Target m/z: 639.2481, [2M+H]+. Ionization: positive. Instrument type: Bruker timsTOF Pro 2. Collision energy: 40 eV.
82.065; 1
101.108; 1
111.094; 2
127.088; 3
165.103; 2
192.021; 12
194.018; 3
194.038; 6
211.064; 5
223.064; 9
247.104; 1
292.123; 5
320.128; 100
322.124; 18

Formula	C15H18ClN5O
Precursor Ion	C30H37Cl2N10O2+
Smiles	Cc1c(C(=O)N2CCC(CN)C2)nnn1-c1ccccc1Cl
